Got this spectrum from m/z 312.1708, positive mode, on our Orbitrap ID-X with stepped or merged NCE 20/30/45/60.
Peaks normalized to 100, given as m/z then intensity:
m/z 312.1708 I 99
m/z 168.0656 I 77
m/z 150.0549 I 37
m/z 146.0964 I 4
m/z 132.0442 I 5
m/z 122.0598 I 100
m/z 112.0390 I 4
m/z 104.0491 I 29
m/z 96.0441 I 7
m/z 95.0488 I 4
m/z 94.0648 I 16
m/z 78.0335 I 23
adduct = [M+H]+
formula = C18H21N3O2
groups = amide, pyridine, pyrrolidine
smiles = CCOc1cccnc1C(=O)N1CCC(Cc2ccncc2)C1
